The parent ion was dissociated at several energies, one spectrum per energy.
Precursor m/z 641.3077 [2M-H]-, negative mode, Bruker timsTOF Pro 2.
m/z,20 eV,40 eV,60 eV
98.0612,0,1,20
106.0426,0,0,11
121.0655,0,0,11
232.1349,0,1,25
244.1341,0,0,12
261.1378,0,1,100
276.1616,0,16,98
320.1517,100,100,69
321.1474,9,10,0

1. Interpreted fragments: 320.1517 C17H22NO5-; 276.1616 C16H22NO3-; 244.1341 C15H18NO2-; 232.1349 C14H18NO2-; 121.0655 C8H9O-; 106.0426 C7H6O-; 98.0612 C5H8NO-
2. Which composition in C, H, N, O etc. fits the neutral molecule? C17H23NO5
3. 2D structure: C1(C)OC(C)CC1C(=O)NCCc1ccc(C(=O)O)cc1OC
